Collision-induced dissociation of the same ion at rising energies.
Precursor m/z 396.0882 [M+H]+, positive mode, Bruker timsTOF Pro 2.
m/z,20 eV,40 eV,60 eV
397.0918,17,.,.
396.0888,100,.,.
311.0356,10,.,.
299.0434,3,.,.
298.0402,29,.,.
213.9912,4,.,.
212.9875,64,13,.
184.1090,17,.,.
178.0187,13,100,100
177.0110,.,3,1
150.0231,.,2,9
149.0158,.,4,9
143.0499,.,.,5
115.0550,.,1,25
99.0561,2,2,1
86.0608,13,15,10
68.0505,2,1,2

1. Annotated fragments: 298.0402 C14H14Cl2NO2+, 212.9875 C10H7Cl2O+, 184.1090 C8H14N3O2+, 115.0550 C9H7+, 86.0608 C4H8NO+
2. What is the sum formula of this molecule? C18H19Cl2N3O3
3. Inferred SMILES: CCc1nnc(C2CC(O)CN2C(=O)C2CC2c2cccc(Cl)c2Cl)o1
